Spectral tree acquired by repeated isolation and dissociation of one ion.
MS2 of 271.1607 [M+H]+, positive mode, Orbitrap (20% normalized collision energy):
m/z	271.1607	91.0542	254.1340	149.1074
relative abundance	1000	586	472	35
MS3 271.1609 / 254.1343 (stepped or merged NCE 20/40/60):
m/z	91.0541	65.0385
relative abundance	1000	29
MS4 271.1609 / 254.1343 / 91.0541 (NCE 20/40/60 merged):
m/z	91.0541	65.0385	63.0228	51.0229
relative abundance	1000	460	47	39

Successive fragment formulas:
C17H20FN2+, minus H3N gives C17H17FN+, minus C10H10FN gives C7H7+
Q: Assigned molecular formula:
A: C17H19FN2
Q: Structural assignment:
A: c1cccc(CN2CC(N)C(c3ccc(F)cc3)C2)c1
